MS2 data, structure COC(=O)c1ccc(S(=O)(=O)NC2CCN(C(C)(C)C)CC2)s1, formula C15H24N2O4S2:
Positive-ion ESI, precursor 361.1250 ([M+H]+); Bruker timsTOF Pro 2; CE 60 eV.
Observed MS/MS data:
[67.054, 7] [82.065, 6] [84.081, 100]
